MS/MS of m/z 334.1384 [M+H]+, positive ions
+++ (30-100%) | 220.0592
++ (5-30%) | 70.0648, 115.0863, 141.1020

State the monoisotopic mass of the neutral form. 333.1311
Provide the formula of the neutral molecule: C17H20FN3OS
Any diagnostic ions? 70.0648 = pyrrolinium (proline/pyrrolidine immonium)
What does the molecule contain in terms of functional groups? amide; secondary amine; benzene ring; pyrrolidine; thiazole; aryl fluoride
Propose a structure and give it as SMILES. Cc1nc(-c2ccc(F)cc2)sc1C(C)NC(=O)C1CCCN1
MS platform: Orbitrap ID-X
CE: 20% (normalized)
